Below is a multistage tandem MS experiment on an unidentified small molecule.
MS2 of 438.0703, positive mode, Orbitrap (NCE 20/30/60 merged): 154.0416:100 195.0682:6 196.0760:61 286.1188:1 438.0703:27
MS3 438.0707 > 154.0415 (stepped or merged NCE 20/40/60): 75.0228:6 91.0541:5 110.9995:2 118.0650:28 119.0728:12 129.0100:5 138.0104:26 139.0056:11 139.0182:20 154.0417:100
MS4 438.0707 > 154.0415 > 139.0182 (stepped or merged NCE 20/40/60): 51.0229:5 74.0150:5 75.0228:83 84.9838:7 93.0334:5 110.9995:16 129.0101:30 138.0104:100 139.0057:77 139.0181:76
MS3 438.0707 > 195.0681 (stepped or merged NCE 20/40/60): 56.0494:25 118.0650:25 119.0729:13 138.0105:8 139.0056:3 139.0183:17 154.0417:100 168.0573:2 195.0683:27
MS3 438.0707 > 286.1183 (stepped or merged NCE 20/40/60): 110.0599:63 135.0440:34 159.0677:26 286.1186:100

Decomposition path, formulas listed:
C19H21ClN3O3S2+ -(C11H12N2O3S2)-> C8H9ClN+ -(CH3)-> C7H6ClN+
C19H21ClN3O3S2+ -(C9H9NO3S2)-> C10H12ClN2+
How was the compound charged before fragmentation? [M+H]+
Formula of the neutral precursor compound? C19H20ClN3O3S2
Identified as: 1-(4-CHLOROPHENYL)-4-{[4-(3-ETHYL-1,2-OXAZOL-5-YL)THIOPHEN-2-YL]SULFONYL}PIPERAZINE
Structure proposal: CCc1cc(-c2csc(S(=O)(=O)N3CCN(c4ccc(Cl)cc4)CC3)c2)on1
